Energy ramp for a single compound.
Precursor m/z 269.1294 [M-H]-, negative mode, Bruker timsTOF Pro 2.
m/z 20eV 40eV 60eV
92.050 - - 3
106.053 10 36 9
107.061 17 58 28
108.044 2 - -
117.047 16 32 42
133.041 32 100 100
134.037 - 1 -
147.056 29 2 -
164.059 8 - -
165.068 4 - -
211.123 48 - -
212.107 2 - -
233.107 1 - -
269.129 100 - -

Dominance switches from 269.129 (C16H17N2O2-) to 133.041 (C7H5N2O-) across the collision energy range.
- Assign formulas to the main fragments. 211.123 C14H15N2-; 147.056 C8H7N2O-; 133.041 C7H5N2O-; 117.047 C7H5N2-; 107.061 C6H7N2-; 106.053 C6H6N2-
- Proposed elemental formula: C16H18N2O2
- Structural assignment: Cc1ccccc1CNc1ccccc1NC(=O)CO
- Best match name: 2-hydroxy-N-(2-{[(2-methylphenyl)methyl]amino}phenyl)acetamide
